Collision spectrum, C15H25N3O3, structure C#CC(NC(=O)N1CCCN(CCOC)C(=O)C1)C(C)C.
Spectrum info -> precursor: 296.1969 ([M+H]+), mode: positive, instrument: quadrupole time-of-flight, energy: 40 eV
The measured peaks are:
70.065  221
72.082  55
88.076  752
102.092  1000
139.087  141
141.103  571
145.134  53
171.113  215
Ion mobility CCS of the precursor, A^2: 247.0
